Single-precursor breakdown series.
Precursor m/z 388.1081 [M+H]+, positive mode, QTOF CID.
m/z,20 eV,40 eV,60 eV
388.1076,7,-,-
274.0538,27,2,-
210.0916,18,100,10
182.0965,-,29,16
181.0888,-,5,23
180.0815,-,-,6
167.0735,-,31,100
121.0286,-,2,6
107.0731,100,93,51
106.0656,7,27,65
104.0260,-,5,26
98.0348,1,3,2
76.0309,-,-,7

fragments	274.0538 C14H12NO3S+; 107.0731 C7H9N+; 106.0656 C7H8N+
formula	C17H17N5O4S
smiles	Cc1ccc(NS(=O)(=O)c2ccc(C(=O)NCc3n[nH]c(=O)[nH]3)cc2)cc1
name	4-[(4-methylphenyl)sulfamoyl]-N-[(5-oxo-4,5-dihydro-1H-1,2,4-triazol-3-yl)methyl]benzamide
